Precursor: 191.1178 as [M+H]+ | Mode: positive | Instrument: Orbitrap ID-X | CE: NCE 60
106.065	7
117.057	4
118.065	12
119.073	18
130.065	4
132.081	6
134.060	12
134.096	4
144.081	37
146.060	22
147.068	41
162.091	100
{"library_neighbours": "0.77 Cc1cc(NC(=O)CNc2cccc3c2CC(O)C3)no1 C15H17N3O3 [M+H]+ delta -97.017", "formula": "C11H14N2O", "fragments": "162.091 C10H12NO+, 147.068 C9H9NO+, 146.060 C9H8NO+, 144.081 C10H10N+, 119.073 C8H9N+", "smiles": "c1cnc2c(c1)COC21CCNCC1", "name": "5H-Spiro[furo[3,4-b]pyridine-7,4'-piperidine]"}
